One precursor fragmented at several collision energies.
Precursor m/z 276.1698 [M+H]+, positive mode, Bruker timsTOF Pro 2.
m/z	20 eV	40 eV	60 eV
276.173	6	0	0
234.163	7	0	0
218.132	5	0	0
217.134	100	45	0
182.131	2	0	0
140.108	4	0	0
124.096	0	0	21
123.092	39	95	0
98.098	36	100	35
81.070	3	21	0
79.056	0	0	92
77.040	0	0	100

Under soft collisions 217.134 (C13H17N2O+) leads; under hard collisions 77.040 (C6H5+) leads.
Fragment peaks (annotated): 217.134 C13H17N2O+, 123.092 C7H11N2+, 98.098 C6H12N+, 81.070 C6H9+, 79.056 C6H7+, 77.040 C6H5+. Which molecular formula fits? C15H21N3O2. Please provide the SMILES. CC(=O)NC1(c2noc(C3CC=CC3)n2)CCCCC1. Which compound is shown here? N-{1-[5-(cyclopent-3-en-1-yl)-1,2,4-oxadiazol-3-yl]cyclohexyl}acetamide.
